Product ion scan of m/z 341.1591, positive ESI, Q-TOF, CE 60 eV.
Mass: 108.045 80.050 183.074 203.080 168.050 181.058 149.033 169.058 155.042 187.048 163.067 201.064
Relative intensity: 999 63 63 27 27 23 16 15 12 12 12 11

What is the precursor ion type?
[M+H]+
Top-ranked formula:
C16H19F3N4O
Groups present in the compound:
amide; imidazole; trifluoromethyl
Suggested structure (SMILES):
Cc1[nH]ccc1C(=O)N(C)CC1CCc2nc(C(F)(F)F)cn2C1
